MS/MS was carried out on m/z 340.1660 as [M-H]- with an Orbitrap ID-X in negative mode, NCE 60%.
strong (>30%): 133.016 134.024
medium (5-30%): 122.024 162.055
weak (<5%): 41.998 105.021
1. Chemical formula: C19H23N3O3
2. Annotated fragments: 162.055 C9H8NO2-, 105.021 C6H3NO-
3. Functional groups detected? amide, benzene ring, pyridine
4. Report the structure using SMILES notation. CCCCOc1ccc(C=NNC(=O)c2cccnc2)cc1OCC
